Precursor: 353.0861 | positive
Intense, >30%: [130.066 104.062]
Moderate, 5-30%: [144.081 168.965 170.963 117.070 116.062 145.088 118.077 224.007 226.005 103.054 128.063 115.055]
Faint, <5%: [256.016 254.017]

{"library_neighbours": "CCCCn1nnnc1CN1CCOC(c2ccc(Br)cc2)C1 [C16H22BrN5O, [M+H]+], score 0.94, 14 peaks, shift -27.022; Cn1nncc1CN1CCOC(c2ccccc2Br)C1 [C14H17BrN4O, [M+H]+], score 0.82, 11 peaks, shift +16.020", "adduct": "[M+H]+", "formula": "C16H21BrN2O2", "precursor_ion": "C16H22BrN2O2+", "smiles": "O=C(CCN1CCOC(c2cccc(Br)c2)C1)NC1CC1", "name": "3-[2-(3-bromophenyl)morpholin-4-yl]-N-cyclopropylpropanamide", "instrument": "Bruker timsTOF Pro 2", "collision_energy": "60 eV", "ccs": "181.8"}
